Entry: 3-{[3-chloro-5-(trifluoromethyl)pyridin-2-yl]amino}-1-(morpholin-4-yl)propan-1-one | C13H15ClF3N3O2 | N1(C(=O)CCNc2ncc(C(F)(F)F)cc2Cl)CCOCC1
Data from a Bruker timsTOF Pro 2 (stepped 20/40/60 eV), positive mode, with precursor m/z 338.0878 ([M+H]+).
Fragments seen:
88.0762/0.20  142.0867/0.15  179.9829/0.10  209.0096/1.00  251.0200/0.71  338.0885/0.18
